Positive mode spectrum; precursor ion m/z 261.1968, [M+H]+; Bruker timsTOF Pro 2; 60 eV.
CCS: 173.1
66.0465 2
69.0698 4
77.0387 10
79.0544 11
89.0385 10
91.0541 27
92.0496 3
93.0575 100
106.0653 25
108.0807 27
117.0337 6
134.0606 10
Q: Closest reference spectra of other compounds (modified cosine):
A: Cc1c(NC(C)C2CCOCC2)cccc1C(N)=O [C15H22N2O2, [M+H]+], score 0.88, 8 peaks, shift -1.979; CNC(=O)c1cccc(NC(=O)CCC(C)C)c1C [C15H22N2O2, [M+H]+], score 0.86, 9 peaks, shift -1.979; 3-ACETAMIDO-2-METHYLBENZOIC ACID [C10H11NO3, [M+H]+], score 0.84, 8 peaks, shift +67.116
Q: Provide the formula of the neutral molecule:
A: C16H24N2O
Q: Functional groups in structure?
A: amide, aniline nitrogen, benzene ring
Q: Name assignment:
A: 3-[(3-cyclopentylpropyl)amino]-4-methylbenzamide
Q: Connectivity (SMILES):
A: Cc1ccc(C(N)=O)cc1NCCCC1CCCC1
